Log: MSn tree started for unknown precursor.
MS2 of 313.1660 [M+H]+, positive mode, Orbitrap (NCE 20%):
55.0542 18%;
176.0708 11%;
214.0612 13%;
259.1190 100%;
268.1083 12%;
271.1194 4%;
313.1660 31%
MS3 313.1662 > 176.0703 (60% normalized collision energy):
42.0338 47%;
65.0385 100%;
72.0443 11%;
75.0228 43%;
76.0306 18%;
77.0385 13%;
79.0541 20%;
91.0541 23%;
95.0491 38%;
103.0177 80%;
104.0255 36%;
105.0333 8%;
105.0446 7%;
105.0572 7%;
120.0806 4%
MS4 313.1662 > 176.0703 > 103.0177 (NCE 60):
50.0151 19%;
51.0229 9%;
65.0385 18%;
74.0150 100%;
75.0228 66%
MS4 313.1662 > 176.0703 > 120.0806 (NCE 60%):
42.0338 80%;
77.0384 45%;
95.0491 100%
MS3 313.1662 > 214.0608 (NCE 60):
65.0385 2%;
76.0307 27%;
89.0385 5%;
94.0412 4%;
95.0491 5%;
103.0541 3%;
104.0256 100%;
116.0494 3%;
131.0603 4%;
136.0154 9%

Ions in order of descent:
C17H21N4O2+ -(C7H11N3)-> C10H10NO2+ -(C3H7NO)-> C7H3O+
C17H21N4O2+ -(C7H11N3)-> C10H10NO2+ -(C2O2)-> C8H10N+
C17H21N4O2+ -(C6H13N)-> C11H8N3O2+
Write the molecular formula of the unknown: C17H20N4O2. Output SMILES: CN(C)C(=O)c1ccc(C(=O)Nc2cnn(CC3CC3)c2)cc1. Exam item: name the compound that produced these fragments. N4-[1-(cyclopropylmethyl)-1H-pyrazol-4-yl]-N1,N1-dimethylbenzene-1,4-dicarboxamide.
